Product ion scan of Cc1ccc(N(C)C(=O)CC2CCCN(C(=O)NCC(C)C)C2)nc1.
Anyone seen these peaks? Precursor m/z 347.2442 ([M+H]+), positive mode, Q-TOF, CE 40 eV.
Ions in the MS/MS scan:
strong (>30%): 123.092 [C7H11N2+] 126.092 [C7H12NO+] 274.156 [C15H20N3O2+]
medium (5-30%): 92.050 [C6H6N+] 108.081 [C7H10N+] 149.071 [C8H9N2O+]
weak (<5%): 81.070 [C6H9+] 83.050 [C5H7O+] 124.076 [C7H10NO+]
Ion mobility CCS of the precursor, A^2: 188.2
